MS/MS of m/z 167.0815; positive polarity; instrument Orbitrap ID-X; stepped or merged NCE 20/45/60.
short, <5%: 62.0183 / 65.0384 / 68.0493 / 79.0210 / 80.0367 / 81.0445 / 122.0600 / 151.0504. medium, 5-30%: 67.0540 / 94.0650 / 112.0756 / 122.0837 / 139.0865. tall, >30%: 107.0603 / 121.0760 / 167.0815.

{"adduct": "[M+H]+", "neutral_mass": "166.0742", "fragments": "139.0865 C7H11N2O+; 122.0837 C7H10N2+; 121.0760 C7H9N2+; 107.0603 C6H7N2+; 80.0367 C4H4N2+", "neutral_losses": "CO (carbon monoxide) to 139.0865, CH2O2 (formic acid (or H2O + CO)) to 121.0760", "formula": "C8H10N2O2", "groups": "carboxylic acid, pyrimidine", "smiles": "c1(C(C)(C)C(=O)O)cncnc1", "name": "2-methyl-2-(pyrimidin-5-yl)propanoic acid"}
